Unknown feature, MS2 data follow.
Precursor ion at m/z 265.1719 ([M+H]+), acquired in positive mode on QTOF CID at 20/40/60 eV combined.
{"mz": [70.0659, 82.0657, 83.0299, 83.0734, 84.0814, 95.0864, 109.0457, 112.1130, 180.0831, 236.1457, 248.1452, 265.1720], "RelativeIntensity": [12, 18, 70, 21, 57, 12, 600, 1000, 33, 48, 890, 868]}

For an [M+H]+ ion, the uncharged species has mass 265.1719 - 1.0073 = 264.1646 Da.
Against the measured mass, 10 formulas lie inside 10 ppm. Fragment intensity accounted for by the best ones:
C15H21FN2O +3.1 ppm, 100%
C18H20N2 +7.5 ppm, 76%
C8H18F2N8 +9.0 ppm, 77%
Alternative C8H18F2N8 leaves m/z 180.0831 unexplained; C15H21FN2O annotates it as C10H11FNO+.
Consensus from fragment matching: C15H21FN2O (+3.1 ppm error, RDBE 6).
Taking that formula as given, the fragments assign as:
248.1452 C15H19FNO+, loss of ammonia (H3N)
236.1457 C14H19FNO+, loss of CH3N
180.0831 C10H11FNO+, loss of C5H11N
112.1130 C7H14N+, loss of C8H8FNO
109.0457 C7H6F+, loss of C8H16N2O; fluorobenzyl
84.0814 C5H10N+, loss of C10H12FNO; tetrahydropyridinium (piperidine type)
Result: 1-[3-(1-aminoethyl)piperidin-1-yl]-2-(3-fluorophenyl)ethan-1-one | C15H21FN2O | CC(N)C1CCCN(C(=O)Cc2cccc(F)c2)C1
